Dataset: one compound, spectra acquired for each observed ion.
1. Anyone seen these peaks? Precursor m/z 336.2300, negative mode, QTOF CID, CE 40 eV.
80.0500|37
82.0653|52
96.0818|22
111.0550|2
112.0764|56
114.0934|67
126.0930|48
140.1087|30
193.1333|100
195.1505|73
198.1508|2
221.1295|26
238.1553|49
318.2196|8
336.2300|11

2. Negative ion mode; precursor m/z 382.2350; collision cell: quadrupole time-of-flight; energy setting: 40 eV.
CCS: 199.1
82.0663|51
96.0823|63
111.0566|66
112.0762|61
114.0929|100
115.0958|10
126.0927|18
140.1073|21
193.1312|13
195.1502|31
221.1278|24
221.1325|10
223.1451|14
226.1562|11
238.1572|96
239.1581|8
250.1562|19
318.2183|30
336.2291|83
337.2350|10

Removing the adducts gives 337.2373 from 336.2300 as [M-H]-, 337.2368 from 382.2350 as [M+HCOO]-.
1. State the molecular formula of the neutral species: C18H31N3O3
2. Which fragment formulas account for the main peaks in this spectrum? from the [M-H]- precursor, 195.1505 C11H19N2O-; 193.1333 C11H17N2O-; 114.0934 C6H12NO-; 112.0764 C6H10NO-; 82.0653 C5H8N-
3. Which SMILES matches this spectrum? C1CC(NC(=O)N2CCCC2CCO)CN1C(=O)C1CCCCC1
4. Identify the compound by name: N-(1-cyclohexanecarbonylpyrrolidin-3-yl)-2-(2-hydroxyethyl)pyrrolidine-1-carboxamide
